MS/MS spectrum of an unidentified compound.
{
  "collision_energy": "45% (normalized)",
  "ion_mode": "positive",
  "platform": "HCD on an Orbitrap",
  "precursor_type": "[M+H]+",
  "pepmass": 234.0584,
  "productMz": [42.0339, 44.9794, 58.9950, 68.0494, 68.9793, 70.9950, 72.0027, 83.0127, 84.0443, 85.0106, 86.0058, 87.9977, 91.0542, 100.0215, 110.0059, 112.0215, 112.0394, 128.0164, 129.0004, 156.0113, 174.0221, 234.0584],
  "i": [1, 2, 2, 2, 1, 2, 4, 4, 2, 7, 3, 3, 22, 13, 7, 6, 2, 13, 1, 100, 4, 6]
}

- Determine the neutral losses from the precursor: C6H6 (benzene) to 156.0113
- Give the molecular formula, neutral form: C12H11NO2S
- Annotated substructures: carboxylic acid, benzene ring, thiazole
- In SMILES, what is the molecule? Cc1nc(Cc2ccccc2)sc1C(=O)O
